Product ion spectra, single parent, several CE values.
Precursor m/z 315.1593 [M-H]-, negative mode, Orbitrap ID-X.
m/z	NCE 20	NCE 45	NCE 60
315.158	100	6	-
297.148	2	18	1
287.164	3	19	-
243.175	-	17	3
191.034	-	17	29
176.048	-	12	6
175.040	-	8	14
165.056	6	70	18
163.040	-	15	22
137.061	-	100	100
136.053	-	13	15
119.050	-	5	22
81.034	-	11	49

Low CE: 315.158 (C19H23O4-) most intense. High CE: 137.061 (C8H9O2-) most intense.
Elemental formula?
C19H24O4
Proposed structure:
CCC(C)C=C(C)C=CC(=O)Cc1cc(O)c(C)c(O)c1C=O
What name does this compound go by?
6-[(3E,5E,7S)-5,7-dimethyl-2-oxonona-3,5-dienyl]-2,4-dihydroxy-3-methylbenzaldehyde
